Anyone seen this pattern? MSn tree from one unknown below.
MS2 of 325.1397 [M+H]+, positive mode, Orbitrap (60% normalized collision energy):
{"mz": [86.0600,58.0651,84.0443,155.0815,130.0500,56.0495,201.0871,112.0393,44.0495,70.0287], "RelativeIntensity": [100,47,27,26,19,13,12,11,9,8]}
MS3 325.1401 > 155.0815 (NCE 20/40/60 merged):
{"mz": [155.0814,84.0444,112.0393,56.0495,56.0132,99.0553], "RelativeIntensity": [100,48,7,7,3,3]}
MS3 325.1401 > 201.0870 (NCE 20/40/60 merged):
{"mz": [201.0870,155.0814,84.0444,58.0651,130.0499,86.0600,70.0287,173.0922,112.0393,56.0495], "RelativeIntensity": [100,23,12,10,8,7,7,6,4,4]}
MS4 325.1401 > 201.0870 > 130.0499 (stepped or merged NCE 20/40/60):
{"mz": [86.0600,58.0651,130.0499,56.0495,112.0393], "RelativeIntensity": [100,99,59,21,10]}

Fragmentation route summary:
C15H21N2O6+ -(C8H10O4)-> C7H11N2O2+
C15H21N2O6+ -(C7H8O2)-> C8H13N2O4+ -(C3H5NO)-> C5H8NO3+
{"formula": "C15H20N2O6", "smiles": "COc1ccc(OCCNC(=O)N2CCOC(C(=O)O)C2)cc1"}
